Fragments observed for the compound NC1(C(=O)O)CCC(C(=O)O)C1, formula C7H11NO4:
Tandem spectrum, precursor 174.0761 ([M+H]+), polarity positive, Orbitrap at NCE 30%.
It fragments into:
strong (>30%): 82.065 128.070
medium (5-30%): 156.065
weak (<5%): 174.076
